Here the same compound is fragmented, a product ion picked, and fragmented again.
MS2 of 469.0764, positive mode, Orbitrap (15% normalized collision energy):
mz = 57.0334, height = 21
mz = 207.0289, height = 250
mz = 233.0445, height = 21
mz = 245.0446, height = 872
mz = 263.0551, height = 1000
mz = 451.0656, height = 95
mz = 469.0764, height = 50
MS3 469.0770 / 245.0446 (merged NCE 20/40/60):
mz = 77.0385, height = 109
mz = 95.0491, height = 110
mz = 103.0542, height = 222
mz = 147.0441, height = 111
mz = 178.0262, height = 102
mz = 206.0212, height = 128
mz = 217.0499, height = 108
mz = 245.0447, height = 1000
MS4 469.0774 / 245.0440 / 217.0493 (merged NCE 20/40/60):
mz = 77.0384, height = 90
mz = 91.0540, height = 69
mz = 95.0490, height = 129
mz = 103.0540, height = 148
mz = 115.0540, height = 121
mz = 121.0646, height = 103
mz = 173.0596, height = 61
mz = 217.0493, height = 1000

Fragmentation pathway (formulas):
C23H17O11+, minus C10H8O6 gives C13H9O5+, minus CO gives C12H9O4+
Question: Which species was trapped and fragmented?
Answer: [M+H]+
Question: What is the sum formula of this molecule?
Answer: C23H16O11
Question: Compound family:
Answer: Benzopyrans / 1-benzopyrans
Question: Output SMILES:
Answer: O=C(O)c1cc(=O)c2c(OCC(O)COc3cccc4oc(C(=O)O)cc(=O)c34)cccc2o1
Question: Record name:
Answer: cromolyn
